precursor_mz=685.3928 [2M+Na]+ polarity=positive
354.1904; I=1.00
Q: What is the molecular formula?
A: C17H25N5O2
Q: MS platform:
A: Bruker timsTOF Pro 2
Q: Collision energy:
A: 40 eV
Q: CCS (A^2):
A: 257.6
